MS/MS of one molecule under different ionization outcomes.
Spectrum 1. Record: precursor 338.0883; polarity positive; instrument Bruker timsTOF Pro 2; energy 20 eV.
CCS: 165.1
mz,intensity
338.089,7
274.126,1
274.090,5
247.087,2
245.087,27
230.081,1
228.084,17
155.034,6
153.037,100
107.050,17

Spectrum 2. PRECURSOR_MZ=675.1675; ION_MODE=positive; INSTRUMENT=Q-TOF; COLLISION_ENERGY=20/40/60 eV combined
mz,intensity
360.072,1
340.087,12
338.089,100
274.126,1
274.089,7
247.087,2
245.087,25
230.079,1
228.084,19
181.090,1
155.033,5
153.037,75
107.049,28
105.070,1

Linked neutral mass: 337.0810 from 338.0883 as [M+H]+; 337.0801 from 675.1675 as [2M+H]+
Based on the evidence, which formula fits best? C16H19NO3S2. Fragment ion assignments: from the [M+H]+ precursor, 274.090 C15H16NO2S+, 245.087 C14H15NOS+, 228.084 C14H14NS+, 153.037 C8H9OS+. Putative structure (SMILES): CCS(=O)(=O)c1ccccc1NCc1ccc(S(C)=O)cc1.
